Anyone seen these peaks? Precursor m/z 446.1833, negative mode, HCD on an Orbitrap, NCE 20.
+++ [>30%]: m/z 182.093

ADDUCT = [M-H]-
CANDIDATE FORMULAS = C24H25N5O4 (-0.2 ppm), C16H27ClFN9O3 (-0.8 ppm), C16H35ClN3O7P (+1.0 ppm); 77 CHNOPSFCl formulas within 5 ppm
FORMULA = C24H25N5O4
RDBE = 15
SMILES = CN1C(=O)NC2(CCN(C(=O)Nc3cccc(C(=O)N4CCc5ccccc54)c3)CC2)C1=O
